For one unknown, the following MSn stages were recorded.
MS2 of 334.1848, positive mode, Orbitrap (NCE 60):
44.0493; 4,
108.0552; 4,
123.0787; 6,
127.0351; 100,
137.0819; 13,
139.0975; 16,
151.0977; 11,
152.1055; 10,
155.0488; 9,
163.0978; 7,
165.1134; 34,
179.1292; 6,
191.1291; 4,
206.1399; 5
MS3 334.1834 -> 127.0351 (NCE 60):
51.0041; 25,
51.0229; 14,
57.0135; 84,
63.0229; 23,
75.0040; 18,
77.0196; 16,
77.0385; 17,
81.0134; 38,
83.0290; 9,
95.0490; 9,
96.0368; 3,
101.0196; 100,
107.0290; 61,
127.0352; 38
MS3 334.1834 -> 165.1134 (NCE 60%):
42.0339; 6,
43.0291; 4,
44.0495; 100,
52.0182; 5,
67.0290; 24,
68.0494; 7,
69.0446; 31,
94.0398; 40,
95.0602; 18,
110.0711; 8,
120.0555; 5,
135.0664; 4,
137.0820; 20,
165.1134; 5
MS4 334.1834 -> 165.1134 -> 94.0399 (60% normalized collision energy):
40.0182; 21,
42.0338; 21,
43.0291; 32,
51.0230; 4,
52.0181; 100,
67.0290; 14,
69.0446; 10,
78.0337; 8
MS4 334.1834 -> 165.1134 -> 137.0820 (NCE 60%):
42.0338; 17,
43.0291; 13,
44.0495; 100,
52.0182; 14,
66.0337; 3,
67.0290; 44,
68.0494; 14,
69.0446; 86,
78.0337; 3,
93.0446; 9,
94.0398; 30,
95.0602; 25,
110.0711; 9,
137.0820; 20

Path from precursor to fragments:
C17H22F2N5+ -(C10H17N5)-> C7H5F2+
C17H22F2N5+ -(C9H9F2N)-> C8H13N4+ -(C4H9N)-> C4H4N3+
C17H22F2N5+ -(C9H9F2N)-> C8H13N4+ -(C2H4)-> C6H9N4+
Adduct: [M+H]+
Formula: C17H21F2N5
Name: 4-{4-[(2,4-difluorophenyl)methyl]piperazin-1-yl}-N-ethylpyrimidin-2-amine
Smiles: CCNc1nccc(N2CCN(Cc3ccc(F)cc3F)CC2)n1
